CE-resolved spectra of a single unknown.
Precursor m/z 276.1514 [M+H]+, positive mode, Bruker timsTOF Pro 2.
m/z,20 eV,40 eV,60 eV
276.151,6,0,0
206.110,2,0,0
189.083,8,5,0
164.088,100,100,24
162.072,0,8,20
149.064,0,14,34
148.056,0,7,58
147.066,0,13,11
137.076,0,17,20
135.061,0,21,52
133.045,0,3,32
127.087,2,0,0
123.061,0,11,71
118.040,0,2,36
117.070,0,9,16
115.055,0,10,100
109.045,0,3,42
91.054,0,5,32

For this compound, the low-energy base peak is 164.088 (C10H11FN+) and the high-energy base peak is 115.055 (C9H7+).
{"formula": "C15H18FN3O", "smiles": "CC(C)c1nc(CN2CCc3cc(F)ccc3C2)no1"}
